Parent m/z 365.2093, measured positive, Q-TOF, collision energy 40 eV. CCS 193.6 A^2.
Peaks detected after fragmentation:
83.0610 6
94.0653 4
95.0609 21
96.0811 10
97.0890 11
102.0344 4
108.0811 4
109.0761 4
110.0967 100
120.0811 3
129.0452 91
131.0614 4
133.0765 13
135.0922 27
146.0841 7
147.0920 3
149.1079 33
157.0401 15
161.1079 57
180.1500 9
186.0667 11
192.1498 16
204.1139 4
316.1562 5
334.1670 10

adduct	[M+H]+
formula	C20H24N6O
name	N-{[(2R,3S)-1-methyl-2-(1-methyl-1H-pyrazol-5-yl)piperidin-3-yl]methyl}quinoxaline-2-carboxamide
smiles	O=C(NCC1CCCN(C)C1c1ccnn1C)c1cnc2ccccc2n1
